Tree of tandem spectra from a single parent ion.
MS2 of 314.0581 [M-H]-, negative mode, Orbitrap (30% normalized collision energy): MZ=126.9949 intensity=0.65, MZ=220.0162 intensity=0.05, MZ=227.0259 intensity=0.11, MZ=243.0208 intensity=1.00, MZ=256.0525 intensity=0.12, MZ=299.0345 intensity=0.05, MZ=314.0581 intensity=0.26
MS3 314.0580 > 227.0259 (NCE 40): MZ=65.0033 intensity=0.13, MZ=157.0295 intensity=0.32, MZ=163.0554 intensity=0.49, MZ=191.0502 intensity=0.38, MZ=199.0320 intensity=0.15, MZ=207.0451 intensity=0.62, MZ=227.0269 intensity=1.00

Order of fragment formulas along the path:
C17H13ClNO3- -(C3H5NO2)-> C14H8ClO-
Formula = C17H14ClNO3
Smiles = CN1CC(O)=C(c2ccccc2Oc2ccc(Cl)cc2)C1=O
